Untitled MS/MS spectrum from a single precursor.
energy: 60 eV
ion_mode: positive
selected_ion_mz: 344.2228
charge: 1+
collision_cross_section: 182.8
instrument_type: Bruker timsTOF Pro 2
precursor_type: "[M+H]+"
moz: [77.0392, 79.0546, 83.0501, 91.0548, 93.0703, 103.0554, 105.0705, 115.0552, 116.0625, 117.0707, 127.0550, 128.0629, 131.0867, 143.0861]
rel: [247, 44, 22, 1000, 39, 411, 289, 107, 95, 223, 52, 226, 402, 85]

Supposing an [M+H]+ ion, M works out to 344.2228 - 1.0073 = 343.2155 Da.
Formula: C21H29NO3, +2.3 ppm, RDBE 8 (one of 19 candidates at 10 ppm).
Candidate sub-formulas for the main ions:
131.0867 C10H11+, loss of C11H19NO3
105.0705 C8H9+, loss of C13H21NO3
103.0554 C8H7+, loss of C13H23NO3
91.0548 C7H7+, loss of C14H23NO3
77.0392 C6H5+, loss of C15H25NO3; phenyl
Substructures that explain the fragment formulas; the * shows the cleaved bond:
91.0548 *C1CC(*)C12CCC2
77.0392 *c1ccccc1
It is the C21H29NO3 compound drawn as CCOC1CC(NC(=O)C2(c3ccccc3)CCOCC2)C12CCC2.
